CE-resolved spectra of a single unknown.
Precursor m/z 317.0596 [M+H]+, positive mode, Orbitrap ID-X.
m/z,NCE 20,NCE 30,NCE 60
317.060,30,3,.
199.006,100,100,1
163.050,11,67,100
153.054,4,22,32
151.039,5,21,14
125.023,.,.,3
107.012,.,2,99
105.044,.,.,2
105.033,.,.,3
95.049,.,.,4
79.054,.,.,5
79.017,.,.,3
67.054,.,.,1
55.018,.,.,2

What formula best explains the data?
C15H12N2O4S
Identity:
1-(2,3-dihydro-1,4-benzodioxin-6-ylsulfonyl)-1H-benzimidazole
Any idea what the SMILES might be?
O=S(=O)(c1ccc2c(c1)OCCO2)n1cnc2ccccc21
